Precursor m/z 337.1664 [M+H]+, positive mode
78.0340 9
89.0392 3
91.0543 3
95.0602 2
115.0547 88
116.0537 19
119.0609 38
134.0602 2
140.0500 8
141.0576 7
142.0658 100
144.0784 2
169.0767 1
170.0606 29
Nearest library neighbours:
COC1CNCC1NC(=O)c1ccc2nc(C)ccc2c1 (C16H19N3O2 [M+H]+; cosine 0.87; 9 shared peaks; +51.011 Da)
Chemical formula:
C19H20N4O2
Tentative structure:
COC1CC(c2ncc[nH]2)N(C(=O)c2ccc3nccc(C)c3c2)C1
Exam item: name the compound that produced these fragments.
6-[(4R)-2-(1H-imidazol-2-yl)-4-methoxypyrrolidine-1-carbonyl]-4-methylquinoline
Instrument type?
Bruker timsTOF Pro 2
Which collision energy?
60 eV
CCS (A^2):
184.6
